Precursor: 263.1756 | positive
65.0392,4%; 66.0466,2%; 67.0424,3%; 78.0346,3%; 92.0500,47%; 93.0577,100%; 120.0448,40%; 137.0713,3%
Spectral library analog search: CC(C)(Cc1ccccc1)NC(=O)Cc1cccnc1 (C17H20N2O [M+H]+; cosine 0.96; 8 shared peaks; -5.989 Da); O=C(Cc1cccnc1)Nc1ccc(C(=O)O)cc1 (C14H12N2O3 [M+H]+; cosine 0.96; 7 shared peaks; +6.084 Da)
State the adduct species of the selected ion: [M+H]+
Candidate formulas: C15H22N2O2 (+0.7 ppm), C12H23FN2O3 (-3.6 ppm), C10H23ClN6 (+4.0 ppm); 7 CHNOPSFCl formulas within 10 ppm
Give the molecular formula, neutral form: C15H22N2O2
Exercise: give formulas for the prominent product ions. 120.0448 C7H6NO+; 93.0577 C6H7N+; 92.0500 C6H6N+; 67.0424 C4H5N+; 65.0392 C5H5+
Functional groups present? amide, pyridine
Inferred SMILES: CC1(C)CC(NC(=O)Cc2cccnc2)C(C)(C)O1
MS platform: Bruker timsTOF Pro 2
CE: 60 eV
CCS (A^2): 174.2
